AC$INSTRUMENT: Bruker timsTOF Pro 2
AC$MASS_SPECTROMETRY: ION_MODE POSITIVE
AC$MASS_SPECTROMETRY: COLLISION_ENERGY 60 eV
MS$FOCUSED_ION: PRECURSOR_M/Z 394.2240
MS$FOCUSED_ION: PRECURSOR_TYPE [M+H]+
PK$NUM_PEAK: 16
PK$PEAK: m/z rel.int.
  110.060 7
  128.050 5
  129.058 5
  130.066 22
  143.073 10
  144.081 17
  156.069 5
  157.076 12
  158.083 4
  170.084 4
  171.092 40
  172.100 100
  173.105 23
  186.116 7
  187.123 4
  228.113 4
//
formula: C22H27N5O2
name: 4-{4-[(3,5-dimethyl-1,2-oxazol-4-yl)methyl]piperazine-1-carbonyl}-N,N-dimethylquinolin-2-amine
smiles: c1(N(C)C)cc(C(=O)N2CCN(Cc3c(C)noc3C)CC2)c2ccccc2n1
